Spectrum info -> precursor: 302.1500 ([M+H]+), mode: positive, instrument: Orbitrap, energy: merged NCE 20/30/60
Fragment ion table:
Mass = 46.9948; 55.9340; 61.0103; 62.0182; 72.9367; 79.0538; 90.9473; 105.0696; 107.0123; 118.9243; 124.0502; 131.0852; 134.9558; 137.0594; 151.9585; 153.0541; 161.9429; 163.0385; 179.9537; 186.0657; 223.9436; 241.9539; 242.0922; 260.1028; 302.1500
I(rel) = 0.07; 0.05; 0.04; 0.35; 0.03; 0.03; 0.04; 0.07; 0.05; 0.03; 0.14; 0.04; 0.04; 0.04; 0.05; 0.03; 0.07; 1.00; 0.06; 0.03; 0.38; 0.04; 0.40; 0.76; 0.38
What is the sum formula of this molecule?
C16H19N3O3
Output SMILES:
Cc1cc(NC(=O)c2ccc3c(c2)OCCO3)n(C(C)C)n1
